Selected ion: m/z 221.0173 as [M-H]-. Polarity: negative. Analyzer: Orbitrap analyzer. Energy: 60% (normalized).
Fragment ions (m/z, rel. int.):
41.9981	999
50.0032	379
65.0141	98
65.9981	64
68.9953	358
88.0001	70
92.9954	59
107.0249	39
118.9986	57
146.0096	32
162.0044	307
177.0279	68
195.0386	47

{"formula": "C7H5F3N2O3", "groups": "carboxylic acid; methoxy; pyrimidine; trifluoromethyl", "smiles": "COc1ncc(C(=O)O)c(C(F)(F)F)n1", "name": "2-METHOXY-4-(TRIFLUOROMETHYL)PYRIMIDINE-5-CARBOXYLIC ACID"}
